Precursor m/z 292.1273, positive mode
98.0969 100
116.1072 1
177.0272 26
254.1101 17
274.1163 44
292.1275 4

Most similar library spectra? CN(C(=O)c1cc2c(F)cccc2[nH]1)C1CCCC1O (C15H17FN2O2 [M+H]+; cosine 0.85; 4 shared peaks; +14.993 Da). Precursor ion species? [M+H]+. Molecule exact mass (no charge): 291.1195. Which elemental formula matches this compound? C12H16F3N3O2. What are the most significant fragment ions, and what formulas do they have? 274.1163 C12H15F3N3O+; 254.1101 C12H14F2N3O+; 177.0272 C6H4F3N2O+; 98.0969 C6H12N+. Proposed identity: 3-methyl-1-[5-methyl-3-(trifluoromethyl)-1H-pyrazole-4-carbonyl]piperidin-3-ol. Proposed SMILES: Cc1[nH]nc(C(F)(F)F)c1C(=O)N1CCCC(C)(O)C1. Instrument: Bruker timsTOF Pro 2. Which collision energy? 20 eV. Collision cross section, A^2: 157.4.
